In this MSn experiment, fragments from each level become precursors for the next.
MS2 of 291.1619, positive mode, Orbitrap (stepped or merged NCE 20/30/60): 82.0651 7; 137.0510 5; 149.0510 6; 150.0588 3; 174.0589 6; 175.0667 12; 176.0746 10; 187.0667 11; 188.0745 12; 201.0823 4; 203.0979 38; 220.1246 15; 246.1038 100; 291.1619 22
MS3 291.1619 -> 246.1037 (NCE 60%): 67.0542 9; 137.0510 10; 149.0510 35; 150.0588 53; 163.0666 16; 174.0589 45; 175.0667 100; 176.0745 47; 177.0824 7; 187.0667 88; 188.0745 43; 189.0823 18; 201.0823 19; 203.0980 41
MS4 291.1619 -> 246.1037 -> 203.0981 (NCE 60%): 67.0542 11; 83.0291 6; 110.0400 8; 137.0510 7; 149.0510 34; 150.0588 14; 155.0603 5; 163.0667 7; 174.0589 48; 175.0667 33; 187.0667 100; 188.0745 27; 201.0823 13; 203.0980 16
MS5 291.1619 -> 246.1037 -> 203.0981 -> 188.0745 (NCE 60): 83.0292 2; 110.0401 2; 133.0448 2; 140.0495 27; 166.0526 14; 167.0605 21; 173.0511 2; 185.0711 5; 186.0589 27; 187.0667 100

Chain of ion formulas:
C15H20FN4O+ -(C2H7N)-> C13H13FN3O+ -(CHNO)-> C12H12FN2+ -(CH3)-> C11H9FN2+
Fragmented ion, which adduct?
[M+H]+
Neutral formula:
C15H19FN4O
Q: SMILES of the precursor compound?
CCNC(=O)N1CCC(c2nc3c(F)cccc3[nH]2)CC1
